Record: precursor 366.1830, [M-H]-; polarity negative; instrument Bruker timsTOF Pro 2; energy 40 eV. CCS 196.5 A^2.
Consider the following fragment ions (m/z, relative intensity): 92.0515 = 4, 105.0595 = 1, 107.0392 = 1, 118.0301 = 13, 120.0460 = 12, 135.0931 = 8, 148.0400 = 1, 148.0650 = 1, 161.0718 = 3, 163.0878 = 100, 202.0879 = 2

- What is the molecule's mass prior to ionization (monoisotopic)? 367.1896
- Which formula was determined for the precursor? C21H24N3O3-
- Deduce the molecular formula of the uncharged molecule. C21H25N3O3
- Structure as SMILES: CCC1CN(CC(=O)Nc2cccc(C(=O)N(C)C)c2)c2ccccc2O1
